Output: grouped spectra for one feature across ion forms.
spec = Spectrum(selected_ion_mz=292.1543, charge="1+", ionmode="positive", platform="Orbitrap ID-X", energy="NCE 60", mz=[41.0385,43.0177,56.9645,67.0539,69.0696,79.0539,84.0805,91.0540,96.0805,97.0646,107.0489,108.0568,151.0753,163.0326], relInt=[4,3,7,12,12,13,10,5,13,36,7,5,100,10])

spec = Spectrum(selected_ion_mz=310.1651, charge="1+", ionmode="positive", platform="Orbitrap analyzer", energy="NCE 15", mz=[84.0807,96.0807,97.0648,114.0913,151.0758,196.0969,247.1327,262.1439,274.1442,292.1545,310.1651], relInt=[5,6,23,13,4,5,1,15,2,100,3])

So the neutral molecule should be 309.1576 from 292.1543 as [M+H-H2O]+; 309.1578 from 310.1651 as [M+H]+.
Formula	C16H23NO5
Fragments	from the [M+H]+ precursor, 292.1545 C16H22NO4+, 262.1439 C15H20NO3+, 114.0913 C6H12NO+, 97.0648 C6H9O+, 96.0807 C6H10N+
Smiles	COc1ccc(CC(=O)NCC2(O)CCOCC2)cc1OC
